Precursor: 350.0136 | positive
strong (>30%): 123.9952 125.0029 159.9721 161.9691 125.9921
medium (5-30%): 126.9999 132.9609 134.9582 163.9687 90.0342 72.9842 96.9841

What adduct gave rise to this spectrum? [M+H]+. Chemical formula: C12H13Cl2N3O3S. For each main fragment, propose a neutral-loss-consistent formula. 159.9721 C6H4Cl2N+; 123.9952 C6H3ClN+; 90.0342 C6H4N+. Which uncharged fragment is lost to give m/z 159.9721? C6H10N2O3S. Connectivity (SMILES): Cc1noc(C)c1S(=O)(=O)N(C)Cc1ncc(Cl)cc1Cl. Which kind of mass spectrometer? Bruker timsTOF Pro 2. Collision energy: 60 eV. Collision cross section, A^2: 171.8.
